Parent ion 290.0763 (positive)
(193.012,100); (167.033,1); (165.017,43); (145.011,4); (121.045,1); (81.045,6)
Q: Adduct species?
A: [M+H]+
Q: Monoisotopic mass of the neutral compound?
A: 289.0685
Q: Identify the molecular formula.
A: C14H12FN3OS
Q: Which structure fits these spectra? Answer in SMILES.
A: c1(C(=O)NCc2ncc[nH]2)sc2cccc(F)c2c1C
Q: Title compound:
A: 4-fluoro-N-[(1H-imidazol-2-yl)methyl]-3-methyl-1-benzothiophene-2-carboxamide
Q: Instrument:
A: Bruker timsTOF Pro 2
Q: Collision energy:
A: 40 eV
Q: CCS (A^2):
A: 168.7
